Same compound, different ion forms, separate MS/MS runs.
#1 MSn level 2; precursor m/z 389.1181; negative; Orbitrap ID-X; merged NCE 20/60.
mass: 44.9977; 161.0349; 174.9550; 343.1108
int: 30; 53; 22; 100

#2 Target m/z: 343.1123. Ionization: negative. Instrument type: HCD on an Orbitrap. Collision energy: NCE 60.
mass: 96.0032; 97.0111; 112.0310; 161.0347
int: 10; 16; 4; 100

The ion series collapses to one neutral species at 344.1199 from 389.1181 as [M+HCOO]-, 344.1196 from 343.1123 as [M-H]-.
{"formula": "C18H20N2O3S", "fragments": "from the [M-H]- precursor, 97.0111 C5H5S-, 96.0032 C5H4S-", "smiles": "s1cccc1CC(=O)Nc1ccc2c(c1)N(C)C(=O)C(C)(C)CO2"}
